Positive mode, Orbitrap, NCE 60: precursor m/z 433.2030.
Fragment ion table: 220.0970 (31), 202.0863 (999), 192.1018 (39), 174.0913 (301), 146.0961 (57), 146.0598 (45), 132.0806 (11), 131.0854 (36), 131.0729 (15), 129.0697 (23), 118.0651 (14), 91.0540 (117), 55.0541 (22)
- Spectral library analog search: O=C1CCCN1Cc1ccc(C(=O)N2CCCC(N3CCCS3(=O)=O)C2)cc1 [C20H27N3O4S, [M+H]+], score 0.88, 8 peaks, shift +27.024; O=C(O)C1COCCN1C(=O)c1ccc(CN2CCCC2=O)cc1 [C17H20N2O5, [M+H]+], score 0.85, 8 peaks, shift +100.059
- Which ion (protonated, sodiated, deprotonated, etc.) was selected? [M+H]+
- From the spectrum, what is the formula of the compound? C25H25FN4O2
- MS2 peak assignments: 202.0863 C12H12NO2+, 174.0913 C11H12NO+, 146.0961 C10H12N+, 146.0598 C9H8NO+, 131.0854 C10H11+, 91.0540 C7H7+
- Compound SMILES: Cc1ccc(C(=O)N2CCCn3nc(-c4ccc(F)cc4)cc3C2)cc1N1CCCC1=O
